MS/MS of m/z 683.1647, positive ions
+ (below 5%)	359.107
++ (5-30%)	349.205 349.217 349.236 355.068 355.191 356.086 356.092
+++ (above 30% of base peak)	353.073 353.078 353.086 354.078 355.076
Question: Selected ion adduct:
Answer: [2M+Na]+
Question: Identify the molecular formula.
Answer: C16H15ClN4O2
Question: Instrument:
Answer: Bruker timsTOF Pro 2
Question: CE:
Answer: 40 eV
Question: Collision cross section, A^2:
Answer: 247.1
